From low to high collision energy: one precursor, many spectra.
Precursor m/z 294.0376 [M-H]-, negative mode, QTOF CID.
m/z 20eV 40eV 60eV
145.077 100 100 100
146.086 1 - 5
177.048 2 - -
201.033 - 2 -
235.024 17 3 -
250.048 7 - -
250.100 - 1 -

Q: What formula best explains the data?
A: C12H13N3O2S2
Q: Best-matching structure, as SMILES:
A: Cc1cccc(C)c1Nc1nnc(SCC(=O)O)s1
Q: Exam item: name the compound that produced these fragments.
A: 2-({5-[(2,6-dimethylphenyl)amino]-1,3,4-thiadiazol-2-yl}sulfanyl)acetic acid
